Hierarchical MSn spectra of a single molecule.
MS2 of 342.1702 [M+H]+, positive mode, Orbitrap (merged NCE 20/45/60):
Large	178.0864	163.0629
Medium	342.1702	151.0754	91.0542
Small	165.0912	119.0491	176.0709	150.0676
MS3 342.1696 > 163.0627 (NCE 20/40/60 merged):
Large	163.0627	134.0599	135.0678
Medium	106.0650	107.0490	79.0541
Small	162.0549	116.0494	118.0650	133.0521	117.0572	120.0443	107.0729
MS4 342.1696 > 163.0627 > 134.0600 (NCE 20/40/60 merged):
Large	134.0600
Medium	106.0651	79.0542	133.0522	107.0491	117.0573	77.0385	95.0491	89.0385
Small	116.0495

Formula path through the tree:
C20H24NO4+ -(C11H15O2)-> C9H9NO2+ -(CHO)-> C8H8NO+
Question: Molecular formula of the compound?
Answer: C20H23NO4
Question: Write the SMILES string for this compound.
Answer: O(C)c1cc2c(cc1O)CCN1Cc3c(ccc(OC)c3OC)CC21
Question: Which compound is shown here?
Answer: (+)-Corypalmine
Question: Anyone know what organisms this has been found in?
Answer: Annona leptopetala, Guatteria friesiana and 12 more
